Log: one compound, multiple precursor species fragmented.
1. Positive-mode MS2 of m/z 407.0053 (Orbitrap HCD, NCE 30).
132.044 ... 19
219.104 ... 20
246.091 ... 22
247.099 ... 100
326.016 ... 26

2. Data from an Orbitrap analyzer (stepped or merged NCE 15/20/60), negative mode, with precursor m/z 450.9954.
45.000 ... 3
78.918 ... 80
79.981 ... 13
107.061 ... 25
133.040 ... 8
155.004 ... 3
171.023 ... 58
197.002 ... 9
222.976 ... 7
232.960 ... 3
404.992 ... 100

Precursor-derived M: 405.9980 from 407.0053 as [M+H]+; 405.9972 from 450.9954 as [M+HCOO]-.
1. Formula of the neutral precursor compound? C17H15BrN2O3S
2. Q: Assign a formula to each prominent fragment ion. from the [M+H]+ precursor, 326.016 C17H13BrNO+; 247.099 C17H13NO+; 246.091 C17H12NO+; 219.104 C16H13N+; 132.044 C8H6NO+
3. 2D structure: NS(=O)(=O)c1cccc(NC(=O)C2C3Cc4c(Br)cccc4C32)c1
